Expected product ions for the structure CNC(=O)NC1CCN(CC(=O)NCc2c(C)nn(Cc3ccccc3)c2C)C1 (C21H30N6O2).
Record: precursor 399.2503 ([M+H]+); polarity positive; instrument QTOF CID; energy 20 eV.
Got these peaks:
[199.1234] 100 = C13H15N2+, [399.2545] 22 = C21H31N6O2+, [342.2309] 8 = C19H28N5O+, [368.2110] 7 = C20H26N5O2+, [213.1367] 4
Ion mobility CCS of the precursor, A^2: 266.3
